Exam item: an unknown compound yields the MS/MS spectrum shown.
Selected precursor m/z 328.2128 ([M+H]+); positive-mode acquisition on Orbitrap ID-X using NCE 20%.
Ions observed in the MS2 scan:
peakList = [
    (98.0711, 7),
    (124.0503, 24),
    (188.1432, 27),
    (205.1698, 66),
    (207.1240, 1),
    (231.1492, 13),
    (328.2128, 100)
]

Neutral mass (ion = [M+H]+): 328.2128 - 1.0073 = 327.2055 Da.
Mass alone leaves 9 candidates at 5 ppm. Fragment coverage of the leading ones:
C18H33NS2 +0.2 ppm, 0%
C18H25N5O -1.2 ppm, 100%
C10H27ClFN9 -2.1 ppm, 68%
C13H25F4N5 +2.8 ppm, 5%
C15H26FN5O2 -4.7 ppm, 91%
C18H25N5O explains the most fragment signal, so it is taken as the formula (-1.2 ppm, 9 rings plus double bonds).
Explained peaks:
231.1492 C14H19N2O+, loss of C4H7N3
205.1698 C13H21N2+, loss of C5H5N3O
188.1432 C13H18N+, loss of C5H8N4O
124.0503 C5H6N3O+, loss of C13H20N2
98.0711 C4H8N3+, loss of C14H18N2O
Portions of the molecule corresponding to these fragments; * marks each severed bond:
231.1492 *C(=O)NC1CCN(CCc2ccccc2)CC1
205.1698 *NC1CCN(CCc2ccccc2)CC1
188.1432 *C1CCN(CCc2ccccc2)CC1
124.0503 *C(=O)Nc1ccn(C)n1
The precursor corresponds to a C18H25N5O species with structure Cn1ccc(NC(=O)NC2CCN(CCc3ccccc3)CC2)n1.
